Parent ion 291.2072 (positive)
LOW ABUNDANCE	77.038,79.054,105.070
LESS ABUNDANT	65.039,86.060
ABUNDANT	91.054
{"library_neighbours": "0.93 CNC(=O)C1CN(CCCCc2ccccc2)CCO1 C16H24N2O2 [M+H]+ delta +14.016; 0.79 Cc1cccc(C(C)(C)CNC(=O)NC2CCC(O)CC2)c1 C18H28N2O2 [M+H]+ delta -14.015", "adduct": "[M+H]+", "formula": "C17H26N2O2", "fragments": "105.070 C8H9+; 91.054 C7H7+; 86.060 C4H8NO+; 65.039 C5H5+", "diagnostic_ions": "91.054 = benzyl/tropylium", "groups": "amide; secondary amine; benzene ring; morpholine", "smiles": "C(CCC)(CCc1ccccc1)NC(=O)C1CNCCO1", "instrument": "Bruker timsTOF Pro 2", "collision_energy": "60 eV", "ccs": "172.3"}
